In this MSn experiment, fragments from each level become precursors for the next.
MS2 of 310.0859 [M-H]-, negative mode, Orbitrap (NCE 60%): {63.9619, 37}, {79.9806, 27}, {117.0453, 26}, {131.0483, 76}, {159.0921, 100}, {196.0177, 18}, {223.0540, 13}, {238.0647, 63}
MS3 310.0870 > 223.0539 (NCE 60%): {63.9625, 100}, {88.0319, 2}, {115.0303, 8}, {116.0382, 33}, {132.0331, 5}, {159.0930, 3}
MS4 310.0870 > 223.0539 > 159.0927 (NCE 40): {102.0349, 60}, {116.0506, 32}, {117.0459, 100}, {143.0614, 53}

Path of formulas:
C13H16N3O4S- -(C3H5NO2)-> C10H11N2O2S- -(O2S)-> C10H11N2-
1. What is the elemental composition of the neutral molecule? C13H17N3O4S
2. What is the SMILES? CC(NS(=O)(=O)c1ccc2c(cnn2C(C)C)c1)C(=O)O
